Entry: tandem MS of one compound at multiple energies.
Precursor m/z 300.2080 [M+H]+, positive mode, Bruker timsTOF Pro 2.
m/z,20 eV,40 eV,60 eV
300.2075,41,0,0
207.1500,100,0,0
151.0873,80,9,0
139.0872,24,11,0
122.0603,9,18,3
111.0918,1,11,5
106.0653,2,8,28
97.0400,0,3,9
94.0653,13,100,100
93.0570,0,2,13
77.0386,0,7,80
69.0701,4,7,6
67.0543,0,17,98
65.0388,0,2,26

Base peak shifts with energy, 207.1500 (C12H19N2O+) first, then 94.0653 (C6H8N+) at the top of the ramp.
Q: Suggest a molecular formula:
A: C18H25N3O
Q: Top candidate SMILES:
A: CC1CC(C#N)(C(=O)NCC(Nc2ccccc2)C(C)C)C1
